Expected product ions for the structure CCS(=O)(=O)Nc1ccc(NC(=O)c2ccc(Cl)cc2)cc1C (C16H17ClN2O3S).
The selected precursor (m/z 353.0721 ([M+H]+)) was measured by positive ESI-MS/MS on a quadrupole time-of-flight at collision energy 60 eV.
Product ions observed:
74.015 3 C6H2+
75.023 11 C6H3+
94.065 5 C6H8N+
111.000 100 C6H4Cl+
121.076 9 C7H9N2+
138.995 86 C7H4ClO+
CCS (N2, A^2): 189.2
